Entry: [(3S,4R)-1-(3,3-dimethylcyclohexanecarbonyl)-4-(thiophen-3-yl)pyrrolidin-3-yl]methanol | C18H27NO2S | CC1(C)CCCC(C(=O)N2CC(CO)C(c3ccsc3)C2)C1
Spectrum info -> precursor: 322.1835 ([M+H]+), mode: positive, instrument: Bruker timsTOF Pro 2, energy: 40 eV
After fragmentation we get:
[69.0707,16]
[97.0110,8]
[111.1175,52]
[137.0427,12]
[149.0425,7]
[166.0696,18]
[184.0801,100]
[322.1838,19]
